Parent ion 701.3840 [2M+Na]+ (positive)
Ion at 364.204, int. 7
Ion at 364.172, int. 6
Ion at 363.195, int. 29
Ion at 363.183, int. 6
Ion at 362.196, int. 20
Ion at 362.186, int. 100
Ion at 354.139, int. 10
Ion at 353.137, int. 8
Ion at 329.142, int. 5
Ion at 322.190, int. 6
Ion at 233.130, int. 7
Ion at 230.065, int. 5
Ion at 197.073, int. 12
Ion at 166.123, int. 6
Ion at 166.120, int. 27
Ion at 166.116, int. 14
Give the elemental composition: C17H29N3O2S. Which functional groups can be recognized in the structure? alcohol; urea; thiazole. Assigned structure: CC(C)Cc1ncc(CNC(=O)N(C)CC2CCCCC2O)s1. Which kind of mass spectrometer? Bruker timsTOF Pro 2. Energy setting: 60 eV. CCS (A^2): 259.1.
